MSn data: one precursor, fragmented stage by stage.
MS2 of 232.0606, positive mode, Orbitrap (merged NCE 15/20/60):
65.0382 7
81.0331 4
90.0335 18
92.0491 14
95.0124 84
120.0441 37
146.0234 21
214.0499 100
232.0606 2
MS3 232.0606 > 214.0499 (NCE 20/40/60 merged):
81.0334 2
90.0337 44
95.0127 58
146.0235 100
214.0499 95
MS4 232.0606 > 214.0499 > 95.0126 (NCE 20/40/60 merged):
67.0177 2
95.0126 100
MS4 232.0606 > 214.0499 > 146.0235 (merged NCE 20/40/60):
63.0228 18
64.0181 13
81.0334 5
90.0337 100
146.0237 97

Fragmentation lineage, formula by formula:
C12H10NO4+ -(H2O)-> C12H8NO3+ -(C7H5NO)-> C5H3O2+
C12H10NO4+ -(H2O)-> C12H8NO3+ -(C4H4O)-> C8H4NO2+
- How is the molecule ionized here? [M+H]+
- Which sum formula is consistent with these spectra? C12H9NO4
- Annotated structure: O=C(Nc1ccccc1C(=O)O)c1ccco1
- Best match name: 2-(furan-2-amido)benzoic acid
